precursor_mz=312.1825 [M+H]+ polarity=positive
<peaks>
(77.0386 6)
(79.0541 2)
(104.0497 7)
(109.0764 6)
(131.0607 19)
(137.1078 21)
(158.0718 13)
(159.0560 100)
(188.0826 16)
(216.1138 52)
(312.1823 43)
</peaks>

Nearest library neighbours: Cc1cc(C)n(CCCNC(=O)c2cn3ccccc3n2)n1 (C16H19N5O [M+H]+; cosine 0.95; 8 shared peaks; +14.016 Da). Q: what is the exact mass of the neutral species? 311.1746. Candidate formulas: C14H30FNOS2 (-0.2 ppm), C17H21N5O (+2.0 ppm), C16H26ClN3O (-3.9 ppm), C12H27FN3O3P (-7.0 ppm); 21 CHNOPSFCl formulas within 10 ppm. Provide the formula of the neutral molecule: C17H21N5O. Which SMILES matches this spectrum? Cc1ccn2cc(C(=O)NCCCn3nc(C)cc3C)nc2c1. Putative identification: N-[3-(3,5-dimethyl-1H-pyrazol-1-yl)propyl]-7-methylimidazo[1,2-a]pyridine-2-carboxamide. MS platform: Bruker timsTOF Pro 2. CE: 20/40/60 eV combined. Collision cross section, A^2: 177.4.
